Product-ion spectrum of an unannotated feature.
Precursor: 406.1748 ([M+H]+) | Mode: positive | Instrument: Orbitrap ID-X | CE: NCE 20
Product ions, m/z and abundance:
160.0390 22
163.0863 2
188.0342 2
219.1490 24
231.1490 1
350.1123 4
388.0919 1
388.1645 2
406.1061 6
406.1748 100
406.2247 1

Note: [M+H]+ assumed; M = 406.1748 - 1.0073 = 405.1675 Da.
Against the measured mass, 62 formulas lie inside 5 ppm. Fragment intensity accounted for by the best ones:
C16H20FN9O3 +0.5 ppm, 97%
C17H24N7O3P -0.7 ppm, 97%
C23H23N3O4 -3.3 ppm, 97%
Fragment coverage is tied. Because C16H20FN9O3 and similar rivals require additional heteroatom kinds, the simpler C23H23N3O4 is chosen (-3.3 ppm; RDBE 14).
Which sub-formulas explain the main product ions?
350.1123 C19H16N3O4+, loss of butene (C4H8)
219.1490 C13H19N2O+, loss of C10H5NO3
160.0390 C9H6NO2+, loss of C14H18N2O2
The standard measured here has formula C23H23N3O4 and structure C(C)(C)CN1C(=O)CCc2cc(NC(=O)CN3C(=O)c4ccccc4C3=O)ccc21.
